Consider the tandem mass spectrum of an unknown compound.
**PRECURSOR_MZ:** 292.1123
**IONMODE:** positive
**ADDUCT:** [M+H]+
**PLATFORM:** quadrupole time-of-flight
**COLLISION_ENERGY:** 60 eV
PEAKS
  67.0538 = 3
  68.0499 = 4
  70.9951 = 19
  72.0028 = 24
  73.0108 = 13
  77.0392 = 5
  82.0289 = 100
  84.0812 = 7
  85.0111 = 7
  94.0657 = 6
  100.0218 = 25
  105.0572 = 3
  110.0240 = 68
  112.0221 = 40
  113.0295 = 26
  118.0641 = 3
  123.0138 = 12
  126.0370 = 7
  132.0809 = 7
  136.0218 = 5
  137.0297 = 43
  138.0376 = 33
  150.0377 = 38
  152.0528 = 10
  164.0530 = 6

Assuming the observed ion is [M+H]+, M is 292.1123 - 1.0073 = 291.1050 Da.
10 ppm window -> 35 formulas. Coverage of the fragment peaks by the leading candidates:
C11H18FN3O3S -0.9 ppm, 99%
C12H22NO3PS -2.7 ppm, 99%
C14H17N3O2S +3.0 ppm, 99%
C11H21N3O2S2 -8.6 ppm, 89%
Equal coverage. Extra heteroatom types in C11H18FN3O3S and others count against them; C14H17N3O2S stands (+3.0 ppm, RDBE 8).
MS2 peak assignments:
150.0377 C8H8NS+, loss of C6H10N2O2
137.0297 C7H7NS+, loss of C7H11N2O2
112.0221 C5H6NS+, loss of C9H12N2O2
110.0240 C5H4NO2+, loss of C9H14N2S
82.0289 C4H4NO+, loss of C10H14N2OS
Assign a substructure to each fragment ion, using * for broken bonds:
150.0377 *CCCC(*)c1nc(C)cs1
137.0297 *CCC(*)c1nc(C)cs1
112.0221 *C(*)c1nc(C)cs1
110.0240 *C(=O)c1cc(C)no1
Structure: Cc1cc(C(=O)N2CCCCC2c2nc(C)cs2)on1 (C14H17N3O2S).
